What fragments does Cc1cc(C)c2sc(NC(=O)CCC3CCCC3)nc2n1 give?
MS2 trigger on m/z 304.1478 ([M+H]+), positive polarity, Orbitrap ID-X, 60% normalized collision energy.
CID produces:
tall, above 30% of base peak: 180.059 [C8H10N3S+]
medium, 5-30%: 79.054 [C6H7+]	153.048
short, below 5%: 112.021
